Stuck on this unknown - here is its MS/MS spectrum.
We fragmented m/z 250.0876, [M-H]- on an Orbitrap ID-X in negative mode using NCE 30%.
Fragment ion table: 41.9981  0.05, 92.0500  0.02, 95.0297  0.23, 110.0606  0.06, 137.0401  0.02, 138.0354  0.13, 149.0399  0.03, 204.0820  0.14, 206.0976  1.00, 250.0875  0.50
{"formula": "C13H14FNO3", "groups": "carboxylic acid, amide, benzene ring, piperidine, aryl fluoride", "smiles": "O=C(O)C1CCN(C(=O)c2ccc(F)cc2)CC1"}
